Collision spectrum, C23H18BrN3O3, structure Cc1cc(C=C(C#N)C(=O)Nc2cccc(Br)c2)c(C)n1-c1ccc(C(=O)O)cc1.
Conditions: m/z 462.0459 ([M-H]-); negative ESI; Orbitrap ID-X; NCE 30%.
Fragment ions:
78.918 : 0.78 [Br-]
219.092 : 0.03
221.107 : 0.02 [C15H13N2-]
299.017 : 0.02
342.023 : 0.04
418.054 : 1.00 [C22H17BrN3O-]
462.044 : 0.02 [C23H17BrN3O3-]
